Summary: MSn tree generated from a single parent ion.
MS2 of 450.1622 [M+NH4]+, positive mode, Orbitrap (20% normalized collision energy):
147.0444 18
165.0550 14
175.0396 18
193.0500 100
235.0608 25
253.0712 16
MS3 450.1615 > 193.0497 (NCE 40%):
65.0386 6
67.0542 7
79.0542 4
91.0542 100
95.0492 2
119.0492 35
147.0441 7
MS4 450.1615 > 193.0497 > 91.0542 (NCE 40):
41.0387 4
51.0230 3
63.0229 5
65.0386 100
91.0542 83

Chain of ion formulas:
C18H28NO12+ -(C8H19NO8)-> C10H9O4+ -(C3H2O4)-> C7H7+
1. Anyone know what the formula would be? C18H24O12
2. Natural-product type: Terpenoids > Monoterpenoids > Iridoids monoterpenoids
3. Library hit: Asperulosidic acid
4. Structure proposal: C1(OC2OC=C(C(=O)O)C3C(O)C=C(COC(C)=O)C23)OC(CO)C(O)C(O)C1O
